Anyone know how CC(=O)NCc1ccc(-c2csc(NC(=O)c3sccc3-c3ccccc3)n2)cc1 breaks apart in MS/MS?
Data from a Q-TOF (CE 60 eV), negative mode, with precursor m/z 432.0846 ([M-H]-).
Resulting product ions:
133.0121; 97
159.0274; 100
185.0172; 3
201.0361; 4
204.0490; 11
